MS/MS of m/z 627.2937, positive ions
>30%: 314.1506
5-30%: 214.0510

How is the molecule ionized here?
[2M+H]+
Molecular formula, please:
C17H19N3O3
List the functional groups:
amide; secondary amine; benzene ring; pyrrolidine; furan
Report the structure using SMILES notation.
CN(C(=O)c1cccc(NC(=O)c2ccco2)c1)C1CCNC1
Instrument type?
Bruker timsTOF Pro 2
Energy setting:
40 eV
Collision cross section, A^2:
248.7
